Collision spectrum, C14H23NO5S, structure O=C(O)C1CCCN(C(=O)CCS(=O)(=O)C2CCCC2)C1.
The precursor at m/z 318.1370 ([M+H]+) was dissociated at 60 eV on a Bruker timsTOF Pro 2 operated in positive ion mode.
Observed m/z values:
m/z (Th),Intensity
138.0921,7
130.0872,10
128.0716,9
124.0769,13
120.9967,3
112.0762,64
102.9852,26
84.0815,100
82.0662,6
74.9910,16
69.0713,3
67.0555,6
CCS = 171.2
